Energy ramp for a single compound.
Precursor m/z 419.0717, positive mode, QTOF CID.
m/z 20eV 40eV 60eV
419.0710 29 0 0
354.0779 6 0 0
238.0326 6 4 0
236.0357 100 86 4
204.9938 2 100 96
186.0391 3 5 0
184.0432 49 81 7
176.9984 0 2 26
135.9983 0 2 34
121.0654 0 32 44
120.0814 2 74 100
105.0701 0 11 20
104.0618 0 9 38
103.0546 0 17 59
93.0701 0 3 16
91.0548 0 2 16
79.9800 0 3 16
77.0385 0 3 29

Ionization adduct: [M+H]+
Elemental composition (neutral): C17H17F3N2O3S2
Structure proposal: c1cc(C(=O)N(C)C(C)c2ccc(S(N)(=O)=O)cc2)ccc1SC(F)(F)F
